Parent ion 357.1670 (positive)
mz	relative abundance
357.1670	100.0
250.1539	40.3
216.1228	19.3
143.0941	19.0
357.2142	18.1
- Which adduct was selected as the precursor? [M+Na]+
- Write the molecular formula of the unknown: C19H26O5
- Which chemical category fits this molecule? Terpene lactones
- Biosynthetic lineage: Terpenoids / Sesquiterpenoids
- Deduced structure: CC(C)C(=O)OC1C2C(CC(C)C3C=CC(=O)C31C)OC(=O)C2C
- Compound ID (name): Arnicolide C
- Which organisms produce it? Centipeda minima
- Instrument: Orbitrap ID-X
- CE: NCE 20%
